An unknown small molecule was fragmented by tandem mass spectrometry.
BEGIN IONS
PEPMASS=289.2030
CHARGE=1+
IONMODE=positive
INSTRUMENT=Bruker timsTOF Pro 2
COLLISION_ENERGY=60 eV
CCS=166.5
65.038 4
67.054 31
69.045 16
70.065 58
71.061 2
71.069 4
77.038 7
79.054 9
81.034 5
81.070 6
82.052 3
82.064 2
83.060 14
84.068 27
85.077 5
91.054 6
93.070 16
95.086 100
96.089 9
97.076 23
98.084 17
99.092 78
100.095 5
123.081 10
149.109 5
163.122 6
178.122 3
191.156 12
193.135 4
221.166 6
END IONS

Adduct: [M+H]+
Formula: C16H24N4O
Smiles: CN1CCN(C(=O)CC2=CCCCC2)CC1c1ncc[nH]1
